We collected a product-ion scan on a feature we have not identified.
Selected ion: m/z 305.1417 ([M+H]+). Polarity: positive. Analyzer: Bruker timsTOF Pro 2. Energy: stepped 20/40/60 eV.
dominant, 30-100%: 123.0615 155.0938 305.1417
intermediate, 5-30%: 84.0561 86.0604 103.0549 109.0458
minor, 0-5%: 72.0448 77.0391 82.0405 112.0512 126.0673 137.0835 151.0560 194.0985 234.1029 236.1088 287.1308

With [M+H]+ as the ion type, we get M = 305.1417 - 1.0073 = 304.1344.
Elemental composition C15H17FN4O2 (+2.9 ppm, RDBE 9), picked from 34 formulas within 10 ppm.
Explaining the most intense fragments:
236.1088 C13H15FNO2+, loss of C2H3N3
123.0615 C8H8F+, loss of C7H10N4O2
109.0458 C7H6F+, loss of C8H12N4O2; fluorobenzyl
86.0604 C4H8NO+, loss of C11H10FN3O
84.0561 C3H6N3+, loss of C12H12FNO2
77.0391 C6H5+, loss of C9H13FN4O2; phenyl
Portions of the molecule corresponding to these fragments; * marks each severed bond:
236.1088 *C1CN(C(=O)CCc2ccccc2F)CCO1
123.0615 *CCc1ccccc1F
109.0458 *Cc1ccccc1F
86.0604 *C1CN(*)CCO1
Pretty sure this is 3-(2-fluorophenyl)-1-[2-(1H-1,2,4-triazol-3-yl)morpholin-4-yl]propan-1-one, C15H17FN4O2, SMILES O=C(CCc1ccccc1F)N1CCOC(c2nc[nH]n2)C1.
Spatial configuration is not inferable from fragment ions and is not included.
